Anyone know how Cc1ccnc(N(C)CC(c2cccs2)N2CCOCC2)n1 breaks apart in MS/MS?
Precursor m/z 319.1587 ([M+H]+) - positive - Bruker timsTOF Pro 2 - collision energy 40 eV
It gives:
+++, 30-100%	232.091 [C12H14N3S+] 217.067 189.049 [C10H9N2S+]
++, 5-30%	234.088 216.059 [C11H10N3S+] 203.064 [C11H11N2S+] 201.048 [C11H9N2S+] 198.103 191.064 [C10H11N2S+] 184.087 145.077 136.087 [C7H10N3+] 134.072 [C7H8N3+] 122.072 [C6H8N3+] 111.027 [C6H7S+] 109.011 [C6H5S+]
CCS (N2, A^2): 170.5
